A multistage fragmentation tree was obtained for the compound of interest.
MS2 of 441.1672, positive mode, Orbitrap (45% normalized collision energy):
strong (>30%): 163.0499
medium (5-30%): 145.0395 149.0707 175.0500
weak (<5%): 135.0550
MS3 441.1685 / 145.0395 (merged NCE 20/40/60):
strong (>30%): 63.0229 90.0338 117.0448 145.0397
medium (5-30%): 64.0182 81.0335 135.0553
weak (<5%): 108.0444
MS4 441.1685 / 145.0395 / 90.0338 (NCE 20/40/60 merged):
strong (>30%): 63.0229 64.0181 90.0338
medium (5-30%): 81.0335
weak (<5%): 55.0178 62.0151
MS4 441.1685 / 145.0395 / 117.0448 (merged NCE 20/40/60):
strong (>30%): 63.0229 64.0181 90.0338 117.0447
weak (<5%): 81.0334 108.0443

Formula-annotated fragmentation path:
C24H21N6O3+, minus C16H16N4O2 gives C8H5N2O+, minus C2HNO gives C6H4N+
C24H21N6O3+, minus C16H16N4O2 gives C8H5N2O+, minus CO gives C7H5N2+
Name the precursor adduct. [M+H]+
What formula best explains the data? C24H20N6O3
Tentative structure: COc1ccn2c(C(=O)Nc3ccc(NC(=O)c4cc5ccccn5n4)cc3C)cnc2c1
